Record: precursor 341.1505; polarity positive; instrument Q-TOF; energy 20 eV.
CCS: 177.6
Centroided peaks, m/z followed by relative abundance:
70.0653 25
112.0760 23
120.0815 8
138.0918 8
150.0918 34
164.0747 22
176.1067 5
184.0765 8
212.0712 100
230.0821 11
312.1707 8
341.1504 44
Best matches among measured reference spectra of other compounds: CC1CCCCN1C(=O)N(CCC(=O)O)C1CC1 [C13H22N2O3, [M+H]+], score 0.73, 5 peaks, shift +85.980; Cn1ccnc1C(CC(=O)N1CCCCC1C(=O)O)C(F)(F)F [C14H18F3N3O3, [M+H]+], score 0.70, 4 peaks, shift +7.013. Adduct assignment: [M+H]+. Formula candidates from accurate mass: C16H21FN2O5 (-0.7 ppm), C18H25ClO4 (-2.7 ppm), C19H20N2O4 (+2.7 ppm), C19H21ClN4 (-6.6 ppm), C9H24N8O2S2 (-9.2 ppm); 63 CHNOPSFCl formulas within 10 ppm. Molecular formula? C19H20N2O4. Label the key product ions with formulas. 230.0821 C13H12NO3+, 212.0712 C13H10NO2+, 150.0918 C9H12NO+, 112.0760 C6H10NO+, 70.0653 C4H8N+. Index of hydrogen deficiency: 11. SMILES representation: CC(=O)N1CCC(OC(=O)c2nc(-c3ccccc3)oc2C2CC2)C1.
